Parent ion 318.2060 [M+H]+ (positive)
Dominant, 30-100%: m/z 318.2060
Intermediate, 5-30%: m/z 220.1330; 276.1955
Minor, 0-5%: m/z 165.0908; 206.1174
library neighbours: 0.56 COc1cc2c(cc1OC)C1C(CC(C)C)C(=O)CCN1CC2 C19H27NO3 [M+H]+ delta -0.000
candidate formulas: C9H25F2N7O3 (+0.1 ppm), C19H27NO3 (-1.2 ppm), C14H28ClN5O (+1.5 ppm), C12H27N7OS (-3.3 ppm), C16H28FNO4 (-4.8 ppm); 9 CHNOPSFCl formulas within 5 ppm
formula: C19H27NO3
class: Tetrahydroisoquinolines
smiles: COc1cc2c(cc1OC)C1CC(=O)C(CC(C)C)CN1CC2
name: Tetrabenazine
instrument: Orbitrap ID-X
collision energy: NCE 20%
